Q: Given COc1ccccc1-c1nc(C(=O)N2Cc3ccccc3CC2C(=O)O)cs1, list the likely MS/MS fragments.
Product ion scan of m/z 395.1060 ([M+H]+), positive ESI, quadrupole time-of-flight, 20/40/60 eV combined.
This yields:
{"masses": [91.0547, 119.0497, 132.0814, 137.0058, 146.0606, 175.0093, 190.0325, 218.0277, 220.0248, 236.0381, 349.1005, 395.1071], "heights": [73, 59, 180, 65, 88, 79, 176, 999, 68, 107, 141, 513]}
Collision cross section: 192.4
